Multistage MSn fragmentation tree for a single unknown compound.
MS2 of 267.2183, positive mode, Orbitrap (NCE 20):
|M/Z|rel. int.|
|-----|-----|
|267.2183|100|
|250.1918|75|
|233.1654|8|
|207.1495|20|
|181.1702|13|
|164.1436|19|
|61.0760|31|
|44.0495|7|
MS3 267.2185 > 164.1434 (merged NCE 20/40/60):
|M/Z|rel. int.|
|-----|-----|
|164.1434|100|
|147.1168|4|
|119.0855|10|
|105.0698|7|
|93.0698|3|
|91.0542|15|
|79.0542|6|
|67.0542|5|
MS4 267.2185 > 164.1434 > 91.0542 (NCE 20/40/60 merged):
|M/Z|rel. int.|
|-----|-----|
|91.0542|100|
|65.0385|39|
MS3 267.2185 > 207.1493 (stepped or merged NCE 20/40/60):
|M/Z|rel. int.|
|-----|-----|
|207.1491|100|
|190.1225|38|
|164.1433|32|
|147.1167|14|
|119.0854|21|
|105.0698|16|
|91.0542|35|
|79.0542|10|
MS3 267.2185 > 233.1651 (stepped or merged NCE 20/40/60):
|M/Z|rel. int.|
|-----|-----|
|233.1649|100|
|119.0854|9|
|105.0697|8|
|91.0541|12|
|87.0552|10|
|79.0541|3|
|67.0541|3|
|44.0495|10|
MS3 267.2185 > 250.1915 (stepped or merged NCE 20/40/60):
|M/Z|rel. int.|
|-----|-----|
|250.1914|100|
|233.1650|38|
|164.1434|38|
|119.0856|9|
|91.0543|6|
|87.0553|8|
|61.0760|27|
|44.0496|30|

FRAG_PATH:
C14H27N4O+ -(C3H9N3O)-> C11H18N+
C14H27N4O+ -(C2H8N2)-> C12H19N2O+
C14H27N4O+ -(H6N2)-> C14H21N2O+
C14H27N4O+ -(H3N)-> C14H24N3O+
ADDUCT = [M+H]+
FORMULA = C14H26N4O
SMILES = NCCNC(=O)NCC1(N)C2CC3CC(C2)CC1C3
